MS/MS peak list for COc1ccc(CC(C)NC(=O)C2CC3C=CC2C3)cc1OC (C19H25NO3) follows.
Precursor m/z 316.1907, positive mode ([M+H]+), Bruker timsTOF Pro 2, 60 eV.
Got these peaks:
91.055 (410) (C7H7+); 107.050 (389) (C7H7O+); 121.065 (345) (C8H9O+); 136.052 (253) (C8H8O2+); 147.081 (232) (C10H11O+); 149.060 (298) (C9H9O2+); 151.076 (1000) (C9H11O2+); 164.083 (229) (C10H12O2+)
Collision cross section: 174.9
